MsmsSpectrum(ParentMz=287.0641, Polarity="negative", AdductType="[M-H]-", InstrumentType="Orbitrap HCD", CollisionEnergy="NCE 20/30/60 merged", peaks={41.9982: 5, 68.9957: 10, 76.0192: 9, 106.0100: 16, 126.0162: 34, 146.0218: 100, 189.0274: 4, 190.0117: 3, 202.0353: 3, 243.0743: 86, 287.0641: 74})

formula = C12H11F3N2O3
diagnostic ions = 41.9982 = cyanate
smiles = c1cc(C(F)(F)F)cnc1C(=O)N1CCC(C(=O)O)C1
